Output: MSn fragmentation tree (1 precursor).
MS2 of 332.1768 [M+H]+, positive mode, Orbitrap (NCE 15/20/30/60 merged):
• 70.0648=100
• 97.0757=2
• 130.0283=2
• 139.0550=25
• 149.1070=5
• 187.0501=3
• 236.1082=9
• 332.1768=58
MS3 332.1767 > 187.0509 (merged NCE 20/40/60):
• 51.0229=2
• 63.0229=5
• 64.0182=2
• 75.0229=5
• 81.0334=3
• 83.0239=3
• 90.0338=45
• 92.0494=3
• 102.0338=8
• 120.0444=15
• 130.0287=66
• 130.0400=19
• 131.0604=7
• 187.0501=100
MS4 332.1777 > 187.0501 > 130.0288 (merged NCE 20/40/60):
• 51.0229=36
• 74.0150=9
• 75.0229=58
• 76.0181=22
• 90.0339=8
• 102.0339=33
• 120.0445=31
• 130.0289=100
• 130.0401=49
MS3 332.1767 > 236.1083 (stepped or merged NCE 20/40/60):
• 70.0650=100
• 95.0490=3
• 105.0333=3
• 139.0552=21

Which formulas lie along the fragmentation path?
C18H23FN3O2+ -(C5H8N2)-> C13H15FNO2+
Q: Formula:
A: C18H22FN3O2
Q: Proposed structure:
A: COc1ccc(CC(=O)N2CCCC2c2c(C)n[nH]c2C)cc1F
